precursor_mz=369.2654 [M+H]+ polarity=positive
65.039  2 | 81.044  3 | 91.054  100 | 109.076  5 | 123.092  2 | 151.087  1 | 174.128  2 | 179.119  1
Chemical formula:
C22H32N4O
What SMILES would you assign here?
CCn1cc(C2OCCCC2NC2CCN(Cc3ccccc3)CC2)cn1
Which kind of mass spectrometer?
Bruker timsTOF Pro 2
Which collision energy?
60 eV
CCS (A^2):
189.1
